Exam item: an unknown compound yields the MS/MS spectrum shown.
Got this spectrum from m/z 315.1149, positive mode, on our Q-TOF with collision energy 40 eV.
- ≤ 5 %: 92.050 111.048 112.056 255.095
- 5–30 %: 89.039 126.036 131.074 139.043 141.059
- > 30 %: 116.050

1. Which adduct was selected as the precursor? [M+H]+
2. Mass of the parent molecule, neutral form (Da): 314.1067
3. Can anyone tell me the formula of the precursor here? C17H16FN2O3+
4. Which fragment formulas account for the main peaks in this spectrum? 141.059 C7H8FNO+, 139.043 C7H6FNO+, 126.036 C6H5FNO+, 111.048 C6H6FN+, 89.039 C7H5+
5. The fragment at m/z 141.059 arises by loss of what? C10H8NO2
6. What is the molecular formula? C17H15FN2O3
7. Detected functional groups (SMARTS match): amide; methoxy; nitrile; benzene ring; aryl fluoride
8. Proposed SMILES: COCC(=O)Nc1ccc(OCc2cccc(C#N)c2)c(F)c1
